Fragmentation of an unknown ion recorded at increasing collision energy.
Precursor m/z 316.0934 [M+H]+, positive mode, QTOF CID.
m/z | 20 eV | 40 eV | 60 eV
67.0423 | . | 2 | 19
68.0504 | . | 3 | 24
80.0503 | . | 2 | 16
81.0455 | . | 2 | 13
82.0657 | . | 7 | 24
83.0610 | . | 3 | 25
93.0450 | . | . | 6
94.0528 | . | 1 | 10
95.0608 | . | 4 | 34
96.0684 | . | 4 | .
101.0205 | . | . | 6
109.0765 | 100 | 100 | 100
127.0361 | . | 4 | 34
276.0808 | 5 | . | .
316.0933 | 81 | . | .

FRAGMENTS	127.0361 C7H5F2+; 109.0765 C6H9N2+; 95.0608 C5H7N2+; 83.0610 C4H7N2+
FORMULA	C13H15F2N3O2S
SMILES	Cn1cc(CCNS(=O)(=O)c2ccccc2C(F)F)cn1
NAME	2-(difluoromethyl)-N-[2-(1-methyl-1H-pyrazol-4-yl)ethyl]benzene-1-sulfonamide
